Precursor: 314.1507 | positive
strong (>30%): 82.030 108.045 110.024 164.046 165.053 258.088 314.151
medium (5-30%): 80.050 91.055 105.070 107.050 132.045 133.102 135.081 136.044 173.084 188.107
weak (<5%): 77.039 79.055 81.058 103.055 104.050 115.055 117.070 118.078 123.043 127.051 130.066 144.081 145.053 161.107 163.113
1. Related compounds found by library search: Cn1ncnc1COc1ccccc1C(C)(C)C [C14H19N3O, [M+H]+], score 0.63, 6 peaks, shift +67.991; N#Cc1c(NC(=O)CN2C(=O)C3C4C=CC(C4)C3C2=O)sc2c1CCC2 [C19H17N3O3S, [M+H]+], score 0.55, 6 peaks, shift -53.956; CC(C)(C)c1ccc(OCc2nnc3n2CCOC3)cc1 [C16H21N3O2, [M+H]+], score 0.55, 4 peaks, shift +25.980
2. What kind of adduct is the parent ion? [M+H]+
3. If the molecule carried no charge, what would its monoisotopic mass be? 313.1426
4. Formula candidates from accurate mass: C17H19N3O3 (+2.5 ppm), C15H16FN7 (-5.4 ppm), C12H28ClN3S2 (+6.7 ppm), C12H17F2N7O (-9.1 ppm); 34 CHNOPSFCl formulas within 10 ppm
5. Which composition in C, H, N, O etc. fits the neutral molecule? C17H19N3O3
6. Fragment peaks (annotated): 258.088 C13H12N3O3+; 164.046 C7H6N3O2+; 135.081 C9H11O+; 107.050 C7H7O+; 82.030 C4H4NO+
7. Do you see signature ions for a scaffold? 77.039 = phenyl
8. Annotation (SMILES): Cc1ncoc1-c1nnc(COc2ccc(C(C)(C)C)cc2)o1
9. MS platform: Bruker timsTOF Pro 2
10. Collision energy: 20/40/60 eV combined
11. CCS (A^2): 181.9
